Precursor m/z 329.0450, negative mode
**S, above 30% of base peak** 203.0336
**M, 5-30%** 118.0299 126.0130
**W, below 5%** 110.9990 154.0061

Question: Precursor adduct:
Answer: [M-H]-
Question: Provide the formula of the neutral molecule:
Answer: C15H11ClN4O3
Question: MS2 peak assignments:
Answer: 126.0130 C6H5ClN-
Question: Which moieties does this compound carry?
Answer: aniline nitrogen, nitro, benzene ring, aryl chloride
Question: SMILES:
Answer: O=[N+]([O-])c1cccc(-c2noc(CNc3ccc(Cl)cc3)n2)c1
Question: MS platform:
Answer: Bruker timsTOF Pro 2
Question: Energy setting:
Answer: 40 eV
Question: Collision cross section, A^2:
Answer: 176.6
